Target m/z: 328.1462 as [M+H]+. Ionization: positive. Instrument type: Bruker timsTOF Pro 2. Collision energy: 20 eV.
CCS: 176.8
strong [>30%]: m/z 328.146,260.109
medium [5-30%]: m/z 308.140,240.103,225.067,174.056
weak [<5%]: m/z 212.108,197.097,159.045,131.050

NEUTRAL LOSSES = FH (hydrogen fluoride) to 308.140
FORMULA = C18H18FN3O2
GROUPS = amide, benzene ring, furan, pyrazole
SMILES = O=C(NCC1(CF)CC1)c1oc2ccccc2c1Cn1cccn1
